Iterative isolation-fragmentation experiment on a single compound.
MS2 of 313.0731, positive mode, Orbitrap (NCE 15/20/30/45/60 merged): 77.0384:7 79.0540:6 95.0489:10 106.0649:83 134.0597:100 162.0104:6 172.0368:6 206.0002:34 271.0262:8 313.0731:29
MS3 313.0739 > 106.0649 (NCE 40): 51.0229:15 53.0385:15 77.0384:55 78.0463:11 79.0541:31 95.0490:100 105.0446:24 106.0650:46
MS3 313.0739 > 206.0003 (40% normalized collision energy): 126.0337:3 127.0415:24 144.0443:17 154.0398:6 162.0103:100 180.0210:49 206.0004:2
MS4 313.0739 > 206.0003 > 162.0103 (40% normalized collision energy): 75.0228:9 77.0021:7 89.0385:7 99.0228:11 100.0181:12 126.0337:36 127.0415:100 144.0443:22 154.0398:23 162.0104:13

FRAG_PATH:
C17H14ClN2O2+ -(C10H6ClNO2)-> C7H8N+
C17H14ClN2O2+ -(C7H9N)-> C10H5ClNO2+ -(CO2)-> C9H5ClN+
Adduct	[M+H]+
Formula	C17H13ClN2O2
Smiles	c1(Cl)ccc(OC(=O)N(C)c2ccccc2)c2ncccc12
